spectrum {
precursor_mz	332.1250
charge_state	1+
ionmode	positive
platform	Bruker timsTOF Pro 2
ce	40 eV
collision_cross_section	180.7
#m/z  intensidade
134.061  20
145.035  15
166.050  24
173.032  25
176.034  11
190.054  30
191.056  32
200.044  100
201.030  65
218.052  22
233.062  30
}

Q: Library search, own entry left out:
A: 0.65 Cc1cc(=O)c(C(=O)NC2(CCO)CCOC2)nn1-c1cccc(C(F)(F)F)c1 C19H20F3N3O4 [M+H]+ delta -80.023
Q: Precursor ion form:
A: [M+H]+
Q: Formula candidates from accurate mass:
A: C16H17N3O5 (+2.7 ppm), C11H18ClF4N5 (-2.9 ppm), C14H19F2N3O2S (+3.4 ppm), C9H20ClF2N7S (+6.0 ppm), C12H23ClFNO6 (-6.3 ppm); 56 CHNOPSFCl formulas within 10 ppm
Q: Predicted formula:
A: C16H17N3O5
Q: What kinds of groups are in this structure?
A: ester, amide, methoxy, benzene ring
Q: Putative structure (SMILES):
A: C(Oc1cccc(C(=O)OC)c1)c1noc(C2(C(N)=O)CCC2)n1
